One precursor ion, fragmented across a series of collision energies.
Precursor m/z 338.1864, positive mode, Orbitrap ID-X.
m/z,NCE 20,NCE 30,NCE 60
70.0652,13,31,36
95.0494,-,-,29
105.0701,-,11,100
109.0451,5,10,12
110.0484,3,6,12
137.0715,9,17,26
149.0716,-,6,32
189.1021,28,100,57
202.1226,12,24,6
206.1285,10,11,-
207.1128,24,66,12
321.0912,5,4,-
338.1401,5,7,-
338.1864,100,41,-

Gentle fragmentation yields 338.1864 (C20H24N3O2+) as the main ion, while stronger fragmentation makes 105.0701 (C8H9+) the main ion.
Q: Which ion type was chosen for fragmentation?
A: [M+H]+
Q: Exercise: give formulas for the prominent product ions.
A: 206.1285 C11H16N3O+, 202.1226 C13H16NO+, 189.1021 C11H13N2O+, 149.0716 C8H9N2O+, 137.0715 C7H9N2O+, 110.0484 C5H6N2O+, 105.0701 C8H9+, 95.0494 C6H7O+
Q: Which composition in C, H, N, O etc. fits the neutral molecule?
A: C20H23N3O2
Q: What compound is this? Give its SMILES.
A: Cc1ccccc1CC(=O)N1CC(Cn2nc(C3CC3)ccc2=O)C1
